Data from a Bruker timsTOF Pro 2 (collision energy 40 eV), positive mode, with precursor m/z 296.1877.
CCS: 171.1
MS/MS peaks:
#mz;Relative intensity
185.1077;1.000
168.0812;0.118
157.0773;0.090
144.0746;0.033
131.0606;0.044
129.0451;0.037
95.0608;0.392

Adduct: [M+H]+
Formula: C17H21N5
Groups: secondary amine; aniline nitrogen; nitrile; benzene ring; piperidine; pyrazole
Smiles: Cc1n[nH]cc1CNC1CCCN(c2ccccc2C#N)C1
